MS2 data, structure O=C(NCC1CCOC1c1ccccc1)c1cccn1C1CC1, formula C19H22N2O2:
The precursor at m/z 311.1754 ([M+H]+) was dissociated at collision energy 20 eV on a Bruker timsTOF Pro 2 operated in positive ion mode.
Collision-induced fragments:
106.065:7[C7H8N+] 134.061:100[C8H8NO+] 163.087:7[C9H11N2O+] 311.175:2[C19H23N2O2+]
Ion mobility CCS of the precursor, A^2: 173.9
